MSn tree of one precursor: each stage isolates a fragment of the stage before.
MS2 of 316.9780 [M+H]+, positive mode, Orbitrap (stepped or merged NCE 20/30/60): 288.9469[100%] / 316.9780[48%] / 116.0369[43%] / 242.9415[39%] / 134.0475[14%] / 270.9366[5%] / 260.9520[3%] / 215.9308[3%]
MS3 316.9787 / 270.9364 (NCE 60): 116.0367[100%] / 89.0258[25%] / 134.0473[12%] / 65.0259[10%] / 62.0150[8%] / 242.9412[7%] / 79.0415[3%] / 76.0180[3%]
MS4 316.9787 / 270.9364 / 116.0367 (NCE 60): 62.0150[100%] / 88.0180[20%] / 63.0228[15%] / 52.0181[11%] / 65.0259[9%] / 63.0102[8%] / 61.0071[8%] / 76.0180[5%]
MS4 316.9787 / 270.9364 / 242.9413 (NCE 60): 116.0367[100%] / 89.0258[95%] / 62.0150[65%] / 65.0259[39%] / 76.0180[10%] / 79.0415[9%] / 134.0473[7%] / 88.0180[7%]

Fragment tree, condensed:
C10H10IN2O2+, minus C2H6O gives C8H4IN2O+, minus CIO gives C7H4N2+
C10H10IN2O2+, minus C2H6O gives C8H4IN2O+, minus CO gives C7H4IN2+
{"formula": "C10H9IN2O2", "smiles": "CCOC(=O)c1cccn2c(I)cnc12"}
